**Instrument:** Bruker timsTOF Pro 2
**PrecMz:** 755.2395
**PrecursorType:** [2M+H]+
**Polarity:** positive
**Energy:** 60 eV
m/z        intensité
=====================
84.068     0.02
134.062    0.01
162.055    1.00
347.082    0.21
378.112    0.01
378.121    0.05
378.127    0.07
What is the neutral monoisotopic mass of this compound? 377.1158. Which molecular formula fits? C16H19N5O4S. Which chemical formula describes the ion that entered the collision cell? C32H39N10O8S2+. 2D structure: CNC(=O)c1cccc(C(=O)N2CCN(S(=O)(=O)c3cc[nH]n3)CC2)c1.
